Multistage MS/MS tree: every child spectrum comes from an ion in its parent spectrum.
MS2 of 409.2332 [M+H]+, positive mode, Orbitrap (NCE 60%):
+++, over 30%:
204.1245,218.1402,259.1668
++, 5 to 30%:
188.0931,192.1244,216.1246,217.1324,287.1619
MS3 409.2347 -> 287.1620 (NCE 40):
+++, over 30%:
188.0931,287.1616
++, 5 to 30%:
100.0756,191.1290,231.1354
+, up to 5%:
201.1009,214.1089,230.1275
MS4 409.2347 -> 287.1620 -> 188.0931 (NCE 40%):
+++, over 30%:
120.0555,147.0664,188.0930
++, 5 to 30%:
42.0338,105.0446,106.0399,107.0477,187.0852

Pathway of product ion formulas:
C22H29N6O2+ -(C8H10O)-> C14H19N6O+ -(C5H9NO)-> C9H10N5+
1. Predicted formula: C22H28N6O2
2. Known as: 1-(4-{3-METHYL-5-PROPYL-[1,2,4]TRIAZOLO[4,3-A]PYRIMIDIN-7-YL}PIPERAZIN-1-YL)-2-PHENOXYPROPAN-1-ONE
3. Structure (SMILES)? CCCc1cc(N2CCN(C(=O)C(C)Oc3ccccc3)CC2)nc2nnc(C)n12
